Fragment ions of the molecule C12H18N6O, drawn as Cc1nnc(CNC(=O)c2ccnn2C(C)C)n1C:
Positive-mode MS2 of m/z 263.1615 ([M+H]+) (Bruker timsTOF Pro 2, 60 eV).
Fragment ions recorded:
95.025: 100 | 98.072: 22 | 110.072: 9
